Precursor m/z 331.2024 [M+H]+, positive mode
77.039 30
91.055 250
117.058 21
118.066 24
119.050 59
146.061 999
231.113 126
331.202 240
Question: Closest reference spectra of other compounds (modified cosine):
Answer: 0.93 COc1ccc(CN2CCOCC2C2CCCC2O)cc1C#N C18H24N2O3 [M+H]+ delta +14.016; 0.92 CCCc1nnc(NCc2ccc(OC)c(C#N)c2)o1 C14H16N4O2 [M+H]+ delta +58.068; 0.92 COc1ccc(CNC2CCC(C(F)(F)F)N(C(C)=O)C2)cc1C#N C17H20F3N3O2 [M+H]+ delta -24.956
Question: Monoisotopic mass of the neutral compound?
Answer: 330.1943
Question: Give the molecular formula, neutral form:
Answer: C19H26N2O3
Question: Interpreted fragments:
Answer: 231.113 C13H15N2O2+; 146.061 C9H8NO+; 119.050 C8H7O+; 91.055 C7H7+; 77.039 C6H5+
Question: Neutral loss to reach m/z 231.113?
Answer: C6H12O
Question: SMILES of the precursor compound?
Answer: COc1ccc(CN2CCOCC2C2CCCC2OC)cc1C#N
Question: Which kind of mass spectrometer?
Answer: Bruker timsTOF Pro 2
Question: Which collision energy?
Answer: stepped 20/40/60 eV
Question: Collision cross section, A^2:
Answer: 182.2
